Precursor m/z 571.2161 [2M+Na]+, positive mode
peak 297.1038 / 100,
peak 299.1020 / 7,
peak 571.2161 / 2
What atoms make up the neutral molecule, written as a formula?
C15H18N2OS
Which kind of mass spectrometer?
Bruker timsTOF Pro 2
Which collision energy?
20 eV
Collision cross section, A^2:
243.4
